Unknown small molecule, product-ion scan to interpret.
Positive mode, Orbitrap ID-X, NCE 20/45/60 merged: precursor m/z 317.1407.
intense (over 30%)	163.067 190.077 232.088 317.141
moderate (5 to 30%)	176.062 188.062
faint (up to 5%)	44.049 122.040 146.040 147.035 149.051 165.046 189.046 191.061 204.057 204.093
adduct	[M+H]+
formula	C16H17FN4O2
name	N-cyclopropyl-4-(6-fluoroquinazolin-4-yl)morpholine-2-carboxamide
smiles	Fc1ccc2ncnc(N3CCOC(C(=O)NC4CC4)C3)c2c1
